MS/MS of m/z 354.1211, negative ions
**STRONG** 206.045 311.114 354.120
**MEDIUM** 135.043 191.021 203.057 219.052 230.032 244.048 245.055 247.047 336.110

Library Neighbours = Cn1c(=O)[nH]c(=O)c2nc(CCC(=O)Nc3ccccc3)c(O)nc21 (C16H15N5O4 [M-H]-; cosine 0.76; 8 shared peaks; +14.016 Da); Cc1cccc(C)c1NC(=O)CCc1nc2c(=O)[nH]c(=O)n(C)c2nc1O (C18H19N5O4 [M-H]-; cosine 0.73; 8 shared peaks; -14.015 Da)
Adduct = [M-H]-
Neutral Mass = 355.1281
Candidate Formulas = C17H17N5O4 (+0.9 ppm), C14H26FNO4S2 (-1.0 ppm), C15H22FN5S2 (-4.8 ppm); 72 CHNOPSFCl formulas within 10 ppm
Formula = C17H17N5O4
Fragments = 336.110 C17H14N5O3-, 247.047 C10H7N4O4-, 219.052 C9H7N4O3-
Neutral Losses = H2O (water) to 336.110
Smiles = c12nc(CCC(=O)NCc3ccccc3)c(O)nc1n(C)c(=O)[nH]c2=O
Instrument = Bruker timsTOF Pro 2
Collision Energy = 40 eV
Ccs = 180.6
